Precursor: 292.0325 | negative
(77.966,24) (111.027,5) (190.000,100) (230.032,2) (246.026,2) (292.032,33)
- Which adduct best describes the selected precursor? [M-H]-
- Which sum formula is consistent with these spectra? C10H15NO5S2
- What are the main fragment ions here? 190.000 C6H8NO2S2-; 111.027 C6H7S-; 77.966 NO2S-
- What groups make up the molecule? carboxylic acid, alcohol, sulfonamide, thiophene
- Give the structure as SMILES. Cc1cc(S(=O)(=O)NCC(C)(O)C(=O)O)sc1C
- Instrument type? Bruker timsTOF Pro 2
- Energy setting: stepped 20/40/60 eV
- CCS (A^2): 162.1
